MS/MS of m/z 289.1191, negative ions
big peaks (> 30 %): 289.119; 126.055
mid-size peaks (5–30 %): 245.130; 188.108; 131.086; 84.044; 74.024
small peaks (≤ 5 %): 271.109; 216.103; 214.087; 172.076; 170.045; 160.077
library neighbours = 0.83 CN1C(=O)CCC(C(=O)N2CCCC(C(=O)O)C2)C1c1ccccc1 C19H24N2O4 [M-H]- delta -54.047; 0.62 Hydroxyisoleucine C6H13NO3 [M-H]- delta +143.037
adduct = [M-H]-
formula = C15H18N2O4
precursor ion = C15H17N2O4-
diagnostic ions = 74.024 = glycinate
smiles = CN1C(=O)CCC(C(=O)NCC(=O)O)C1c1ccccc1
name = 2-[(1-methyl-6-oxo-2-phenylpiperidin-3-yl)formamido]acetic acid
instrument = Bruker timsTOF Pro 2
collision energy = stepped 20/40/60 eV
ccs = 176.7
